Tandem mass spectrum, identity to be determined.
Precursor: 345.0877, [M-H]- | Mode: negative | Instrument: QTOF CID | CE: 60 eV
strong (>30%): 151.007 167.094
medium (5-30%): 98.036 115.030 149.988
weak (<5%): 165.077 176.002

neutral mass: 346.0945
precursor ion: C15H14ClN6O2-
fragments: 167.094 C7H11N4O-, 151.007 C7H4ClN2-, 115.030 C7H3N2-
formula: C15H15ClN6O2
groups: amide; benzene ring; piperidine; pyrazole; aryl chloride
smiles: c1(C2CCCN(C(=O)c3n[nH]c4ccc(Cl)cc34)C2)nc(=O)[nH][nH]1
